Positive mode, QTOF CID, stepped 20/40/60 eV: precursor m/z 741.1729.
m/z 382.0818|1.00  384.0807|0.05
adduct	[2M+Na]+
formula	C15H16F3N3O2S
rdbe	8
